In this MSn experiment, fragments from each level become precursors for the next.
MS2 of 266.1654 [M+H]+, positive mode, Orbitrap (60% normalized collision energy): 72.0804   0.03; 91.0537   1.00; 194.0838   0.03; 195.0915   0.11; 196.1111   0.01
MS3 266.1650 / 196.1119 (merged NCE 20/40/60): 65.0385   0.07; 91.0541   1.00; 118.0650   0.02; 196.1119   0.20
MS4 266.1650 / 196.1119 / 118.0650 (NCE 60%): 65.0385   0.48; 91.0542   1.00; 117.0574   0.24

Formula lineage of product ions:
C17H20N3+, minus C3H6N2 gives C14H14N+, minus C6H6 gives C8H8N+
1. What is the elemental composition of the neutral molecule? C17H19N3
2. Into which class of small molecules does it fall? Benzenoids > Benzene and substituted derivatives > Phenylmethylamines
3. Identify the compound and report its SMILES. c1ccc(CN(CC2=NCCN2)c2ccccc2)cc1
4. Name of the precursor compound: antazoline
